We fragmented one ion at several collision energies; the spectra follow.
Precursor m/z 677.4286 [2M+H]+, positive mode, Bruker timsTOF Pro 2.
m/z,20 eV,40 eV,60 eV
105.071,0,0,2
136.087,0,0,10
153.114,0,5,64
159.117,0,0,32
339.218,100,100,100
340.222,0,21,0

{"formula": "C20H26N4O", "smiles": "C1CCc2nnc(CNC(=O)C3(c4cccc(C)c4)CCCC3)n2C1"}
